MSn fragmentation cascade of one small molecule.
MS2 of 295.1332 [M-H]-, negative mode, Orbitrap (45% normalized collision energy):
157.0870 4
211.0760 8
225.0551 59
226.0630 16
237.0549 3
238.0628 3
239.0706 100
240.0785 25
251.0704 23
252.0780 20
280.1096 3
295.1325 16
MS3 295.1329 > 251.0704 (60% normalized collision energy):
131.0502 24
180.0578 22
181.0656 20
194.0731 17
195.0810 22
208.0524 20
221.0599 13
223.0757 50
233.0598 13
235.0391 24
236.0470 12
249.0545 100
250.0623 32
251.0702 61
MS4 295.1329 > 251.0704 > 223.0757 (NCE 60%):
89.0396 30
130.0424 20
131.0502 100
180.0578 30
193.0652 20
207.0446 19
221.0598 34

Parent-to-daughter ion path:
C19H19O3- -(C3H8)-> C16H11O3- -(CO)-> C15H11O2-
Elemental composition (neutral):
C19H20O3
What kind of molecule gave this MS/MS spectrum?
Dibenzofurans
Proposed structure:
CC(C)=CCc1c(O)cc2oc3cc(C)cc(O)c3c2c1C
Putative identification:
3,9-dimethyl-8-(3-methylbut-2-enyl)dibenzouran-1,7-diol
